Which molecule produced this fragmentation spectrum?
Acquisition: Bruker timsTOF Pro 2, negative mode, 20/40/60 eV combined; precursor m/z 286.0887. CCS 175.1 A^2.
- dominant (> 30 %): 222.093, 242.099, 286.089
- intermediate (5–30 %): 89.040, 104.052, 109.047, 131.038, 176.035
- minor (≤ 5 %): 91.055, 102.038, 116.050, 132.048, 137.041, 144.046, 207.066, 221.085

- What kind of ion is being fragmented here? [M-H]-
- The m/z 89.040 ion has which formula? C7H5-
- Composition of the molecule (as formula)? C16H14FNO3
- IHD? 10
- Compound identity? 3-{[(2-fluoro-5-methylphenyl)formamido]methyl}benzoic acid
- Enter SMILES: Cc1ccc(F)c(C(=O)NCc2cccc(C(=O)O)c2)c1
